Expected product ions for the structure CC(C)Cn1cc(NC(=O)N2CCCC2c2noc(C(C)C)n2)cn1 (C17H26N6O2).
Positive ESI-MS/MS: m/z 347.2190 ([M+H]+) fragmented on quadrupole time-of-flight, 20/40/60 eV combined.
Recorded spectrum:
strong (>30%): 70.066 [C4H8N+] 110.036 [C4H4N3O+] 166.098 [C8H12N3O+] 182.130 [C9H16N3O+] 208.109 [C10H14N3O2+] 347.219 [C17H27N6O2+]
medium (5-30%): 138.067 [C6H8N3O+] 165.103 [C9H13N2O+] 235.155 [C12H19N4O+]
weak (<5%): 82.040 [C3H4N3+] 95.061 [C5H7N2+] 112.087 [C5H10N3+]
CCS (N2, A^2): 193.4
